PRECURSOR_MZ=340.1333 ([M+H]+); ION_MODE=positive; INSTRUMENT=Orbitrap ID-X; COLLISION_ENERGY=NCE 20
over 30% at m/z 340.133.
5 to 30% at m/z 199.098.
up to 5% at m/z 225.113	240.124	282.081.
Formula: C16H17N7S
Smiles: Cc1nsc(N2CCN(c3ccc(-c4cccnc4)nn3)CC2)n1
